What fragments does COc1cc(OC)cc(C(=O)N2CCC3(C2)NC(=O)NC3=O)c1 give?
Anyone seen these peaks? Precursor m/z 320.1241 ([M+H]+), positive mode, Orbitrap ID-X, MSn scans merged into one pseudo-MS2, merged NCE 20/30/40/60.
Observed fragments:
Ion m/z | rel. int. | assignment
---: | ---: | ---:
51.0229 | 19 | C4H3+
79.0178 | 34 | C5H3O+
95.0491 | 20 | C6H7O+
107.0127 | 26 | C6H3O2+
122.0361 | 56 | C7H6O2+
137.0596 | 13 | C8H9O2+
155.0701 | 48 | 
165.0546 | 100 | C9H9O3+
